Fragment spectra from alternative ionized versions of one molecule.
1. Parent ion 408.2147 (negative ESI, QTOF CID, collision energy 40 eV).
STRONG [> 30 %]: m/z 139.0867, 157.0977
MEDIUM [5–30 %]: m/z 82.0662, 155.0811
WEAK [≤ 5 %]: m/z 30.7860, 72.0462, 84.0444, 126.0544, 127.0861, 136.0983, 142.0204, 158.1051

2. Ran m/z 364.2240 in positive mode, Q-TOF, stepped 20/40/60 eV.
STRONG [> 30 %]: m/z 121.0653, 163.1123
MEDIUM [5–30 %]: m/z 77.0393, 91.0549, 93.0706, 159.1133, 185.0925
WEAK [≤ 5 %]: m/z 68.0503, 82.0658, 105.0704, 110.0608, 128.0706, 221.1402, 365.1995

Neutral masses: 363.2165 from 408.2147 as [M+HCOO]-, 363.2167 from 364.2240 as [M+H]+.
FORMULA	C19H29N3O4
FRAGMENTS	from the [M+H]+ precursor, 185.0925 C8H13N2O3+; 163.1123 C11H15O+; 121.0653 C8H9O+; 91.0549 C7H7+; 77.0393 C6H5+
SMILES	CNC(=O)CC1CN(C(=O)NCc2ccc(C)cc2OC(C)C)CC1O
